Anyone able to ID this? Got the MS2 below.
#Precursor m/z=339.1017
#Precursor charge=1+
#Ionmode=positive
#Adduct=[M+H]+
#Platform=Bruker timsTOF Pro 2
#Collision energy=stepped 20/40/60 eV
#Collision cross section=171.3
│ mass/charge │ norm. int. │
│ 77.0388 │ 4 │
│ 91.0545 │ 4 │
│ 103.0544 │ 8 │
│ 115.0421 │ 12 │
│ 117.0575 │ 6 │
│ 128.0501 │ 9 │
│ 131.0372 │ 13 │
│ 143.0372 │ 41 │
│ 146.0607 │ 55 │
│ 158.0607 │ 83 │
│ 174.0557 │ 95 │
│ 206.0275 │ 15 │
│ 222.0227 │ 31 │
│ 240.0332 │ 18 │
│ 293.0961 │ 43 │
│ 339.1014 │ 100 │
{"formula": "C15H18N2O5S", "smiles": "COc1ccc(S(=O)(=O)NC(C(=O)O)C(C)C)c2ncccc12", "name": "(2S)-2-(5-methoxyquinoline-8-sulfonamido)-3-methylbutanoic acid"}
